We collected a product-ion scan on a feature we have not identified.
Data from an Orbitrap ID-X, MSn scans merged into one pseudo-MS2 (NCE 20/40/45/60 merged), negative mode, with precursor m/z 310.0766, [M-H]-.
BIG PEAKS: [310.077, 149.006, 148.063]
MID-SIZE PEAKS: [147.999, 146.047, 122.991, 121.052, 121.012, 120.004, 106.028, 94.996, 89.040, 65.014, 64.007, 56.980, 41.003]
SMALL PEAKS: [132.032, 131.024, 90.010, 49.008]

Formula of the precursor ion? C15H12N5OS-. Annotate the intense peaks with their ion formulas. 149.006 C8H5OS-; 148.063 C6H6N5-; 147.999 C8H4OS-. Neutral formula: C15H13N5OS. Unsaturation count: 12. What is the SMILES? Cn1ncc2c(NCc3cc(-c4ccoc4)cs3)ncnc21.
